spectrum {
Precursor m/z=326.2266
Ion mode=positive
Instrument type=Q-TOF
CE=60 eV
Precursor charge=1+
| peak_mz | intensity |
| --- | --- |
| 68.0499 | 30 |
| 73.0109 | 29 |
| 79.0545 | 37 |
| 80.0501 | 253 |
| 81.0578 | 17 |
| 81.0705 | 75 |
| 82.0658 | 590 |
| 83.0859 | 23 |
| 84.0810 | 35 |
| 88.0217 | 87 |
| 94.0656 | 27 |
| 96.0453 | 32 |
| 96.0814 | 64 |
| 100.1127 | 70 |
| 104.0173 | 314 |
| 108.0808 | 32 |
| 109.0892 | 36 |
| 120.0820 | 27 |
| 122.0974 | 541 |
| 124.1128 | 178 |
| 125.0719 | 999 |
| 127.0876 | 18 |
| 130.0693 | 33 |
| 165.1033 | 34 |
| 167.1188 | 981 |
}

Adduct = [M+H]+
Formula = C17H31N3OS
Smiles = CCC1(CC)CN(C(=O)NCC2CCN(C3CC3)C2)CCS1
